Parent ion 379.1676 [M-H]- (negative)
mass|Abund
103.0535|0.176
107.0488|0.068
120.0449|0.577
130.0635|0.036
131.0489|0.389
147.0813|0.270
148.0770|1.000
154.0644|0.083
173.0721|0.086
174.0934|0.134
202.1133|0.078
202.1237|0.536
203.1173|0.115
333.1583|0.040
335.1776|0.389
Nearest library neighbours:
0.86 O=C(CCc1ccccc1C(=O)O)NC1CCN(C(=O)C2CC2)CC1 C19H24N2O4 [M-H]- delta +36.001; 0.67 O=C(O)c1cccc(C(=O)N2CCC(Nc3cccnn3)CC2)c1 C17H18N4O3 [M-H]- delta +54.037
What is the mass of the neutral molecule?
380.1736
Possible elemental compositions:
C22H24N2O4 (+3.3 ppm), C14H26ClF5N4 (-4.6 ppm), C16H29FN2O5S (-8.5 ppm); 85 CHNOPSFCl formulas within 10 ppm
From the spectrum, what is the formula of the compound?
C22H24N2O4
Determine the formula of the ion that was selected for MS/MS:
C22H23N2O4-
Give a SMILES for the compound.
O=C(CCc1ccc(C(=O)O)cc1)NC1CCN(C(=O)c2ccccc2)CC1
MS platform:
Bruker timsTOF Pro 2
Collision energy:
40 eV
CCS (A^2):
206.6
